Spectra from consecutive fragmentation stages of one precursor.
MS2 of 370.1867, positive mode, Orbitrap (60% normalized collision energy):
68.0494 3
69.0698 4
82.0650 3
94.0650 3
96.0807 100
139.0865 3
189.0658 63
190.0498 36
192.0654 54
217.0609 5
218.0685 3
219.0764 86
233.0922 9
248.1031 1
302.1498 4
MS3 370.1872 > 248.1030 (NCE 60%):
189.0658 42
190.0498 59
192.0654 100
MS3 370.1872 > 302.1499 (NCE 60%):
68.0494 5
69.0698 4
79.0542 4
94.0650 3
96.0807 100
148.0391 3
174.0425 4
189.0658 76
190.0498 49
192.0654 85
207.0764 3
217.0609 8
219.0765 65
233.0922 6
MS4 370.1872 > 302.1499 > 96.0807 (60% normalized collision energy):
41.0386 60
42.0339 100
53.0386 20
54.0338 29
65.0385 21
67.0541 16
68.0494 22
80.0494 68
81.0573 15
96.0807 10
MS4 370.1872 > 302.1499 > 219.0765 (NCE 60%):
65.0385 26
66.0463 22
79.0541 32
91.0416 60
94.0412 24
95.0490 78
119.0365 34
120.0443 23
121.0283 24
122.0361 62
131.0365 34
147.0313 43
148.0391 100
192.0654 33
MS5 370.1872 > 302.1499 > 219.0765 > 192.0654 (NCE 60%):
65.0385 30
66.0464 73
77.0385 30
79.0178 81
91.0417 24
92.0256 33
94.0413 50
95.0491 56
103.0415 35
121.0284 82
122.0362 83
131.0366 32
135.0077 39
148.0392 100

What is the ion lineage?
C19H24N5O3+ -(C7H10N2)-> C12H14N3O3+
C19H24N5O3+ -(C3H4N2)-> C16H20N3O3+ -(C10H10N2O3)-> C6H10N+
C19H24N5O3+ -(C3H4N2)-> C16H20N3O3+ -(C5H9N)-> C11H11N2O3+ -(CHN)-> C10H10NO3+
{"adduct": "[M+H]+", "formula": "C19H23N5O3", "smiles": "COc1cc2nc(CN3CCCC(n4ccnc4)C3)[nH]c(=O)c2cc1OC"}
